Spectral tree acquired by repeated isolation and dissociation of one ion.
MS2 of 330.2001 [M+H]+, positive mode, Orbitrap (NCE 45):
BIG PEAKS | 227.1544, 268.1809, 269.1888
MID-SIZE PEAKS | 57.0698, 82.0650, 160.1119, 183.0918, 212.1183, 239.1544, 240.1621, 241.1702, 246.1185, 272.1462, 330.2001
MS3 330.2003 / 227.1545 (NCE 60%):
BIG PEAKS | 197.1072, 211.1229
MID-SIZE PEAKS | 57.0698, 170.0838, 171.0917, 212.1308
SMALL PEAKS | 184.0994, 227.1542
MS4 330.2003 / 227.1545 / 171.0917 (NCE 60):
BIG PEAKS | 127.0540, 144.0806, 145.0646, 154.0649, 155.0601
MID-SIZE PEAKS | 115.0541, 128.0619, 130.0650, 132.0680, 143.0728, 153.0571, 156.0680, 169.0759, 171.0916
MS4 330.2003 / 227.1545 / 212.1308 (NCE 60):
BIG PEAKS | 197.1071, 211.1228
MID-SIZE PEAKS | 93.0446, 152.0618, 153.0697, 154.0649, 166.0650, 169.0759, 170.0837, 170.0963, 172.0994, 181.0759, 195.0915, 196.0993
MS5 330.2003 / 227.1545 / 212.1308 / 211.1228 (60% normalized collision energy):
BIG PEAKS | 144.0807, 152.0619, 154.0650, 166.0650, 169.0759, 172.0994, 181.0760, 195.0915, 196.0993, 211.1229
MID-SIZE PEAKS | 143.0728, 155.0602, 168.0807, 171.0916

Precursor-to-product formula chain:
C19H28N3S+, minus C4H9NS gives C15H19N2+, minus C4H8 gives C11H11N2+
C19H28N3S+, minus C4H9NS gives C15H19N2+, minus CH3 gives C14H16N2+, minus H gives C14H15N2+
{"formula": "C19H27N3S", "smiles": "S(CC)C1=NC2(CCNCC2)N=C1c1ccc(C(C)(C)C)cc1"}
